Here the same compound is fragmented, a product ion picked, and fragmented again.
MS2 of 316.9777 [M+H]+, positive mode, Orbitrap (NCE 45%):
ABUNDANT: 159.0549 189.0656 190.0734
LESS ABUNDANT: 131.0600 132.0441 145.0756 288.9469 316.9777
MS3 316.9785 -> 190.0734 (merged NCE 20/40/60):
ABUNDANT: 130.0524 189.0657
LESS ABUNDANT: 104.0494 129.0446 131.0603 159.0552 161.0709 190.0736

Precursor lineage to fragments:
C10H10IN2O2+ -(I)-> C10H10N2O2+
Formula: C10H9IN2O2. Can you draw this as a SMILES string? COC(=O)c1ccc2c(I)n(C)nc2c1.
